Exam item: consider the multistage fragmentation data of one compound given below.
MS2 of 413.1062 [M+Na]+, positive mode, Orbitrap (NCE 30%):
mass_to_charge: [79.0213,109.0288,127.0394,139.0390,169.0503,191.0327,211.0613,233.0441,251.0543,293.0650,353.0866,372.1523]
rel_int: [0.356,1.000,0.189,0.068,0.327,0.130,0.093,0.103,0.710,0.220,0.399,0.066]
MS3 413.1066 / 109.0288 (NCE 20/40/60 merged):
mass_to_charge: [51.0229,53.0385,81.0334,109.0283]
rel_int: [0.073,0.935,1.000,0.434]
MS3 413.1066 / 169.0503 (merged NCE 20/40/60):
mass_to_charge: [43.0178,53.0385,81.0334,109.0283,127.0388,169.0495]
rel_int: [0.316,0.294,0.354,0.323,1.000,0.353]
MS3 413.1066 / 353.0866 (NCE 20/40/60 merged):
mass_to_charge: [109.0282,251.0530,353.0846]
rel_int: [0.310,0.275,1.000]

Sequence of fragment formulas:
C16H22NaO11+, minus C10H17NaO9 gives C6H5O2+
C16H22NaO11+, minus C8H13NaO7 gives C8H9O4+
C16H22NaO11+, minus H5NaO2 gives C16H17O9+
Q: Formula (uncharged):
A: C16H22O11
Q: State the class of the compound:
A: Organic acids and derivatives / Carboxylic acids and derivatives
Q: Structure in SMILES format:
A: CC(=O)OCC1OC(OC(C)=O)C(OC(C)=O)C(OC(C)=O)C1OC(C)=O
Q: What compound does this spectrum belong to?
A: beta-D-Glucose pentaacetate
